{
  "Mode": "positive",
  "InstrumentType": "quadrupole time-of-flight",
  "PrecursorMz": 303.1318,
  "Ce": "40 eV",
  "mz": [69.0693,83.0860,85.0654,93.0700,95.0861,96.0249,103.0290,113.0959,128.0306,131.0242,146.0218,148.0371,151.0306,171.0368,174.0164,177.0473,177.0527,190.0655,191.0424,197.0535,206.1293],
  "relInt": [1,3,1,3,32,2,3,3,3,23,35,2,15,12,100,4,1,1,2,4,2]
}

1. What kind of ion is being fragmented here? [M+H]+
2. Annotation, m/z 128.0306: C6H4F2N+
3. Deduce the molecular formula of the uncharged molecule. C14H17F3N2O2
4. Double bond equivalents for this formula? 6
5. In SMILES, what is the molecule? c1(C(=O)NC2CCOC(C)(C)C2)cccnc1C(F)(F)F
